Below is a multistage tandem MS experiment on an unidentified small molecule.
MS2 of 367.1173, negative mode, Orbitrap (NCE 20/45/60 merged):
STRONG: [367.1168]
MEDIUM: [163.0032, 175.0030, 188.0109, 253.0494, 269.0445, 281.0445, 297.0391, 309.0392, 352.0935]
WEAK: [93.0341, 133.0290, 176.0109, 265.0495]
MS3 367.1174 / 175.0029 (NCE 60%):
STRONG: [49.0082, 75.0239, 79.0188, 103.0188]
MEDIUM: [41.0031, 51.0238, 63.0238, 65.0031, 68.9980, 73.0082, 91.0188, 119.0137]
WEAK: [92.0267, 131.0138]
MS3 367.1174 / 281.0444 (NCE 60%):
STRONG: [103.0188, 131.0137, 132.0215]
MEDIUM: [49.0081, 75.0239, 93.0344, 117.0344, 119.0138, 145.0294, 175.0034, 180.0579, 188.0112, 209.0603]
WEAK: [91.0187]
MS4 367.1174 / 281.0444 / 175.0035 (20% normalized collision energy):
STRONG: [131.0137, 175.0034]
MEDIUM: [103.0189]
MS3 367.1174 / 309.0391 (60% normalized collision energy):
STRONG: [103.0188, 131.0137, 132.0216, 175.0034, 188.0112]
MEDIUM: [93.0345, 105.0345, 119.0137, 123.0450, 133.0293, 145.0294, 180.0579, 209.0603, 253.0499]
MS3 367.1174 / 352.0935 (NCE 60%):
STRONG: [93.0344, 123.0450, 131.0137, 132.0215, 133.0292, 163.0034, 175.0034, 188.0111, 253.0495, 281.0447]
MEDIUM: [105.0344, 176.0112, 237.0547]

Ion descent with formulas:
C21H19O6-, minus C12H16O2 gives C9H3O4-
C21H19O6-, minus C5H10O gives C16H9O5-, minus C7H6O gives C9H3O4-
C21H19O6-, minus C4H10 gives C17H9O6-
C21H19O6-, minus CH3 gives C20H16O6-
Give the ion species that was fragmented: [M-H]-. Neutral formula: C21H20O6. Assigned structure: COc1ccc(-c2oc3c(CC=C(C)C)c(O)cc(O)c3c(=O)c2O)cc1. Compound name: Icaritin.
